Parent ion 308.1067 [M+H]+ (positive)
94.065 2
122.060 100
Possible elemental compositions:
C14H17N3O3S (+1.2 ppm), C11H18FN3O4S (-2.5 ppm), C9H18ClN7OS (+4.0 ppm), C14H14FN3O4 (+8.4 ppm); 47 CHNOPSFCl formulas within 10 ppm
What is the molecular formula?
C14H17N3O3S
Ion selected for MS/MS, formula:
C14H18N3O3S+
Assign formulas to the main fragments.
122.060 C7H8NO+
Give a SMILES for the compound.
c1(C(=O)NC(C)c2nc(C)c(C(=O)O)s2)ccn(C)c1C
Instrument:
Bruker timsTOF Pro 2
CE:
40 eV
Collision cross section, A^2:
170.7
